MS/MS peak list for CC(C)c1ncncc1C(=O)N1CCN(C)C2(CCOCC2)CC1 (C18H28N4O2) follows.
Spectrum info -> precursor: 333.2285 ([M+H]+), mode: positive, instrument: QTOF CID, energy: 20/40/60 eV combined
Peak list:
m/z 206.1296,100 (C11H16N3O+) / 333.2289,85 (C18H29N4O2+) / 302.1871,46 (C17H24N3O2+) / 192.1140,43 (C10H14N3O+) / 149.0715,31 (C8H9N2O+) / 223.1562,15 (C11H19N4O+) / 81.0701,14 (C6H9+) / 235.1557,12 (C12H19N4O+) / 131.0611,12 (C8H7N2+) / 79.0545,7 (C6H7+) / 121.0764,6 (C7H9N2+) / 104.0498,5 (C7H6N+)
CCS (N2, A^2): 179.8
